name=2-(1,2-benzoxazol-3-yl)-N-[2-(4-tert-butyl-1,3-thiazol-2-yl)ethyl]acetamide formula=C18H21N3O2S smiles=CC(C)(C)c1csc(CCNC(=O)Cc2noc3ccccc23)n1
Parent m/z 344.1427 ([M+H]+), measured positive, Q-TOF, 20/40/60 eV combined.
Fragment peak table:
- 112.022(5)
- 132.045(3)
- 138.037(4)
- 152.053(17)
- 153.061(24)
- 154.060(3)
- 156.084(9)
- 160.040(7)
- 168.085(100)
- 170.081(6)
- 185.111(9)
- 344.143(54)
